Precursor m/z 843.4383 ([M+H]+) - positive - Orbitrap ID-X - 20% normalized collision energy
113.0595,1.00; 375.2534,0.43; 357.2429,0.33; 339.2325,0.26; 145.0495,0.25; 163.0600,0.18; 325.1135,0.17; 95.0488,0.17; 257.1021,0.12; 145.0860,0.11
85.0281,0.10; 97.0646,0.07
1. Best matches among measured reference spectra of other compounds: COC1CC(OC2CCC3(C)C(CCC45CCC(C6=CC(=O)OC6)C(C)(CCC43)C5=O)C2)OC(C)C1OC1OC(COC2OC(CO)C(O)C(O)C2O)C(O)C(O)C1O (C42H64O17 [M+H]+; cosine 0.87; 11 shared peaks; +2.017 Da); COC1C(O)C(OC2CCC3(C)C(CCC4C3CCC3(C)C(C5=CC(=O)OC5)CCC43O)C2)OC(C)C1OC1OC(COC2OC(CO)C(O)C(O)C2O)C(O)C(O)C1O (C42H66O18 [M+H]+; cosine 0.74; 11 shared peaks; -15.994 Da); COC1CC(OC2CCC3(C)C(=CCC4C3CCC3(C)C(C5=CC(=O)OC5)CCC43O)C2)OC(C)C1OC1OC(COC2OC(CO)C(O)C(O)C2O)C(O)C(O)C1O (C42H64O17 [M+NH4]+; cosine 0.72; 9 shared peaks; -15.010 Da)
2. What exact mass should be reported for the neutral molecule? 842.4300
3. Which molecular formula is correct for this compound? C42H66O17
4. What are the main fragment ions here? 375.2534 C23H35O4+, 357.2429 C23H33O3+, 113.0595 C6H9O2+
5. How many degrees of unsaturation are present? 10
6. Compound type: Steroid lactones
7. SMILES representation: O(C1CCC2(C)C(CCC3C2CCC2(C)C(C4=CC(=O)OC4)CCC32O)C1)C1CC(OC)C(OC2OC(COC3OC(CO)C(O)C(O)C3O)C(O)C(O)C2O)C(C)O1
8. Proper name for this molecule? Echujin
9. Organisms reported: Nerium oleander
